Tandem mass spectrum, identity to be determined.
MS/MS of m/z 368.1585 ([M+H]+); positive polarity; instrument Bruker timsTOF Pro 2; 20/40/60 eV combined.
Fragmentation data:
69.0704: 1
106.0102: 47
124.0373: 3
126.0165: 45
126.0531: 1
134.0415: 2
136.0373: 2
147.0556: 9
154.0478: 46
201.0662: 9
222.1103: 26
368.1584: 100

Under [M+H]+, neutral M equals 368.1585 - 1.0073 = 367.1512 Da.
Note: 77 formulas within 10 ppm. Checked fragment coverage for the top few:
C11H20F3N9S -0.6 ppm, 100%
C13H18FN9O3 -1.2 ppm, 100%
C18H20F3N3O2 +1.3 ppm, 100%
In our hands C18H20F3N3O2 and C11H20F3N9S covered the product ions equally; we went with C18H20F3N3O2 (+1.3 ppm, RDBE 9).
Fragment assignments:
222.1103 C10H15F3NO+, loss of C8H6N2O
154.0478 C5H7F3NO+, loss of C13H14N2O
147.0556 C8H7N2O+, loss of C10H14F3NO
126.0165 C3H3F3NO+, loss of C15H18N2O
106.0102 C3H2F2NO+, loss of C15H19FN2O
Substructure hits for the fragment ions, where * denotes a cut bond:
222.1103 *CCC(=O)N(CC1CCC1)CC(F)(F)F
147.0556 *n1cnc2ccccc2c1=O
126.0165 *C(=O)N(*)CC(F)(F)F
Best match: O=C(CCn1cnc2ccccc2c1=O)N(CC1CCC1)CC(F)(F)F [C18H20F3N3O2]
